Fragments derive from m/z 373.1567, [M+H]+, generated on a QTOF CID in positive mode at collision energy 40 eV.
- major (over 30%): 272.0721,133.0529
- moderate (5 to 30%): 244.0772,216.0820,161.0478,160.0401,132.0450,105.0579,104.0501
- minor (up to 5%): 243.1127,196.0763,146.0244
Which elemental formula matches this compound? C20H21FN2O4
Tentative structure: O=C(COc1ccccc1F)Nc1cccc(C(=O)N2CCC(O)CC2)c1
